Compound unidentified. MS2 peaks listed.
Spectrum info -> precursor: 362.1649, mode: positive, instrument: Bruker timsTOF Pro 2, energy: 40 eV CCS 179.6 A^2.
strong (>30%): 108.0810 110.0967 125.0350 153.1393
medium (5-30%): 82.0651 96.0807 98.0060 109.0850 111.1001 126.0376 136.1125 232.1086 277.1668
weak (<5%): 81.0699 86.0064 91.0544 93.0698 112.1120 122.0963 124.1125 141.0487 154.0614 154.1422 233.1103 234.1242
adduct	[M+H]+
formula	C17H23N5O2S
smiles	Cc1n[nH]c(C(=O)N2CCC3(CC2)CC3N(C)Cc2nccs2)c1O
